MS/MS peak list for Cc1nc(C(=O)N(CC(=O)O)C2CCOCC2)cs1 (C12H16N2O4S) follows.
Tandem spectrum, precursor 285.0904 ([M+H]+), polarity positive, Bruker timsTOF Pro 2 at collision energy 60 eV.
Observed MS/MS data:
dominant: 126.002 [C5H4NOS+], 98.006 [C4H4NS+]. intermediate: 84.975.
